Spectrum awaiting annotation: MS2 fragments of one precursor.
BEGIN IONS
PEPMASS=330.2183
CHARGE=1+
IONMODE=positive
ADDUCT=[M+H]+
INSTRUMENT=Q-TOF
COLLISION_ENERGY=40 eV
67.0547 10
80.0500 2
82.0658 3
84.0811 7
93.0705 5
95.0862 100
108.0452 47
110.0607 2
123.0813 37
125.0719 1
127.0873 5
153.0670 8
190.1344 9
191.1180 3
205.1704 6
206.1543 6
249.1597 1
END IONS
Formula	C19H27N3O2
Smiles	Cn1cccc1C(=O)NCC1CCCN1C(=O)C12CCCCC1C2
